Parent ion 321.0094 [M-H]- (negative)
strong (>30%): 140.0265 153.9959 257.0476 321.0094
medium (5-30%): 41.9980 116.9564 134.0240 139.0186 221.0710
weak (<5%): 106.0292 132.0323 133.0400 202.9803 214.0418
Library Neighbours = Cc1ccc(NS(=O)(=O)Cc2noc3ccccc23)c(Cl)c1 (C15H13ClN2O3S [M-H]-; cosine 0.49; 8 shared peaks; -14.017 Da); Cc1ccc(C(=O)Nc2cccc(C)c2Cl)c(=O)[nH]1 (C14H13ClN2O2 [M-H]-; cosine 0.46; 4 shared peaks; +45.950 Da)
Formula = C14H11ClN2O3S
Fragments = 257.0476 C14H10ClN2O-, 153.9959 C6H4NO2S-, 140.0265 C7H7ClN-
Smiles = Cc1ccc(N2C(=O)Nc3ccccc3S2(=O)=O)cc1Cl
Instrument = Orbitrap ID-X
Collision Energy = NCE 45
